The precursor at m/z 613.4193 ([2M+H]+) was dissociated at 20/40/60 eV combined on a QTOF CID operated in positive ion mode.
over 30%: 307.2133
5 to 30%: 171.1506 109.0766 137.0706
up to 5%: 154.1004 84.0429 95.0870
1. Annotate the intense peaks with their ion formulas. 307.2133 C16H27N4O2+, 171.1506 C9H19N2O+, 137.0706 C7H9N2O+, 109.0766 C6H9N2+
2. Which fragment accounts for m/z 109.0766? C6H9N2+
3. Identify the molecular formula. C16H26N4O2
4. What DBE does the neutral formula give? 6
5. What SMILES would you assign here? C1(NC(=O)Cc2c(C)n[nH]c2C)CCC(=O)NC1C(C)(C)C
6. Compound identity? N-[(2S,3R)-2-tert-butyl-6-oxopiperidin-3-yl]-2-(3,5-dimethyl-1H-pyrazol-4-yl)acetamide
